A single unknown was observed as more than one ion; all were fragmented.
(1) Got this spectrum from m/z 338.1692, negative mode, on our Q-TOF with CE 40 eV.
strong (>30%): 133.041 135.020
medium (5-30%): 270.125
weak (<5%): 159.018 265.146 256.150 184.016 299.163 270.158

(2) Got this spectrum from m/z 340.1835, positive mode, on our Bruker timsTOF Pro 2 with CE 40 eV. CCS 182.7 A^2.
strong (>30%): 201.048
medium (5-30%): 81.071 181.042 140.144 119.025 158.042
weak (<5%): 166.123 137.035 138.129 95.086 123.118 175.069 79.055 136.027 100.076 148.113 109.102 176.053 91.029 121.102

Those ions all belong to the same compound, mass 339.1765 from 338.1692 as [M-H]-, 339.1762 from 340.1835 as [M+H]+.
Formula: C17H23F2N3O2
Fragments: from the [M+H]+ precursor, 201.048 C8H7F2N2O2+; 181.042 C8H6FN2O2+; 158.042 C7H6F2NO+; 140.144 C9H18N+; 81.071 C6H9+
Smiles: CC1CCN(C(=O)Nc2cccc(OCC(F)F)n2)CC12CCC2
Name: N-[6-(2,2-difluoroethoxy)pyridin-2-yl]-9-methyl-6-azaspiro[3.5]nonane-6-carboxamide
